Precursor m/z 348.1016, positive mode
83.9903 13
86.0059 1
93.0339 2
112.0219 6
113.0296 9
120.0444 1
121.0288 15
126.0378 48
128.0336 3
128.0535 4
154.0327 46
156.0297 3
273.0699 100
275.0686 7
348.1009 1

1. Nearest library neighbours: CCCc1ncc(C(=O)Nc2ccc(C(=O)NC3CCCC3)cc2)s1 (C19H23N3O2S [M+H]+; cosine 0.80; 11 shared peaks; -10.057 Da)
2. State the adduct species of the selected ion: [M+H]+
3. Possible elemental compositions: C16H17N3O4S (+1.0 ppm), C10H23Cl2N5O2S (-1.8 ppm), C8H17Cl2F2N9 (-2.5 ppm); 85 CHNOPSFCl formulas within 10 ppm
4. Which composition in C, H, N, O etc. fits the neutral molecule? C16H17N3O4S
5. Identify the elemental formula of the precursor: C16H18N3O4S+
6. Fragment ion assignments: 273.0699 C14H13N2O2S+, 154.0327 C7H8NOS+, 126.0378 C6H8NS+, 113.0296 C5H7NS+, 83.9903 C3H2NS+
7. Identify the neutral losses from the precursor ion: C2H5NO2 (glycine) to 273.0699
8. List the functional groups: carboxylic acid; amide; benzene ring; thiazole
9. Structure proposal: CC(C)c1ncc(C(=O)Nc2ccc(C(=O)NCC(=O)O)cc2)s1
10. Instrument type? Bruker timsTOF Pro 2
11. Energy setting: 20/40/60 eV combined
12. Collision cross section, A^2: 187.4
